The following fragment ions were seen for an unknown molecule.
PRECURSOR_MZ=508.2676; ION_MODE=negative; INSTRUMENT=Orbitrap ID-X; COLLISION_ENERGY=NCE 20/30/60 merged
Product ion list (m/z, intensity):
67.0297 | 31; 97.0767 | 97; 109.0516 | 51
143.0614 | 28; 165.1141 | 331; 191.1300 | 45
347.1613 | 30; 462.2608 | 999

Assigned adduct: [M+HCOO]-. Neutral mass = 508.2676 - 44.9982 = 463.2694 Da.
Tolerance 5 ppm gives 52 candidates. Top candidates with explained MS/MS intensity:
C25H33N7O2 -0.4 ppm, 100%
C22H37ClF3N5 +0.9 ppm, 96%
C20H36F3N7S -2.4 ppm, 100%
C20H33F4N7O +2.4 ppm, 100%
C22H34FN7O3 -2.8 ppm, 100%
Equal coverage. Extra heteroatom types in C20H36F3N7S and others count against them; C25H33N7O2 stands (-0.4 ppm, RDBE 13).
The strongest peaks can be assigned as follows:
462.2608 C25H32N7O2-, loss of formic acid from the adduct (CH2O2)
191.1300 C10H15N4-, loss of C16H19N3O4
165.1141 C8H13N4-, loss of C18H21N3O4
67.0297 C3H3N2-, loss of C23H31N5O4
Here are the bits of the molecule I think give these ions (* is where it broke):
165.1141 *Nc1nc(NCCCC)ncc1*
67.0297 *n1ccnc1
How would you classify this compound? Azoles / Imidazoles
Hence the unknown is CCCCNc1ncc(C(=O)NCc2ccc(-n3ccnc3)cc2)c(NC2CCC(O)CC2)n1, corresponding to C25H33N7O2.
